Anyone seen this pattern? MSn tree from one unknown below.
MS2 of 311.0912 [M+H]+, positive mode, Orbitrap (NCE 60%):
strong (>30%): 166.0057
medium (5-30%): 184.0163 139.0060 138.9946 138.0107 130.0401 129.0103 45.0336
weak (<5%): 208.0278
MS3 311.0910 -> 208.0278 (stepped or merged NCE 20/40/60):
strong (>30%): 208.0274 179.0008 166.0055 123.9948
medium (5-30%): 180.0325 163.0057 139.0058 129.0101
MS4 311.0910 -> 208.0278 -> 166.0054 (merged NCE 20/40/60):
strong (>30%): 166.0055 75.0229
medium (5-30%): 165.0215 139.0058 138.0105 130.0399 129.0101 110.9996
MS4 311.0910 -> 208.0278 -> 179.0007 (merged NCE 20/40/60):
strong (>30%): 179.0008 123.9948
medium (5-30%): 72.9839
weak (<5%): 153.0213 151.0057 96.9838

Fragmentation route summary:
C13H16ClN4O3+ -(C4H9NO2)-> C9H7ClN3O+ -(CH2N2)-> C8H5ClNO+
C13H16ClN4O3+ -(C4H9NO2)-> C9H7ClN3O+ -(CH3N)-> C8H4ClN2O+
Top-ranked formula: C13H15ClN4O3. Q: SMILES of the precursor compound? COCCc1nc(CNc2ccc(Cl)cc2C(N)=O)no1.
